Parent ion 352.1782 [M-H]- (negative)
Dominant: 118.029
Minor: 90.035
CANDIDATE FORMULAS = C19H23N5O2 (+0.9 ppm), C11H27N7O4S (+2.7 ppm), C17H28N3O3P (-3.8 ppm), C18H27NO6 (+4.6 ppm), C15H31NO6S (-4.9 ppm); 33 CHNOPSFCl formulas within 10 ppm
FORMULA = C19H23N5O2
SMILES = COC1CC(c2nc(C3CC3)n[nH]2)N(CCOc2cccc(C#N)c2)C1
NAME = 3-{2-[(2S,4R)-2-(3-cyclopropyl-1H-1,2,4-triazol-5-yl)-4-methoxypyrrolidin-1-yl]ethoxy}benzonitrile
INSTRUMENT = Bruker timsTOF Pro 2
COLLISION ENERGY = stepped 20/40/60 eV
CCS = 200.9
